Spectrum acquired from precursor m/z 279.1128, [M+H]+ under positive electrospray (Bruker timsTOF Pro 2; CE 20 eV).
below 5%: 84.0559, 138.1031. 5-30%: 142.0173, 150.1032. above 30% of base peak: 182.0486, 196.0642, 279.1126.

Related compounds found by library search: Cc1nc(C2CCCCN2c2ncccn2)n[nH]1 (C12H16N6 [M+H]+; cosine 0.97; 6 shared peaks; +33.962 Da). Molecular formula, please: C12H15ClN6. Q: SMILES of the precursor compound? Cc1nc(C2CCCCN2c2ncc(Cl)cn2)n[nH]1.
